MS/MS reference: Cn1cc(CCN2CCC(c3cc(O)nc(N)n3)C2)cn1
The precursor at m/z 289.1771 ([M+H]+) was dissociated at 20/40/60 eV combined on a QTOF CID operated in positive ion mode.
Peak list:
68.0495;0.03
82.0653;0.06
83.0605;0.02
109.0766;0.85
110.0604;0.03
152.0828;0.07
193.1089;0.04
289.1778;1.00
